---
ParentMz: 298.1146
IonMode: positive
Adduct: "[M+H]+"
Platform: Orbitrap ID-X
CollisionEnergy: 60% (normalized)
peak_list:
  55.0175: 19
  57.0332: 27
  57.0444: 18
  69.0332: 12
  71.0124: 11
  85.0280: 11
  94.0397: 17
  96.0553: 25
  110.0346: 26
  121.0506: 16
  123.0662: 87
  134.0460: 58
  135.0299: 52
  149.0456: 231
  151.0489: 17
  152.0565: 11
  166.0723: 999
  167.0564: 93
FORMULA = C11H15N5O5
NP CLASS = Carbohydrates; Nucleosides
SMILES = COc1nc(N)c2ncn(C3OC(CO)C(O)C3O)c2n1
NAME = Spongosine
REPORTED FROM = Vibrio harveyi
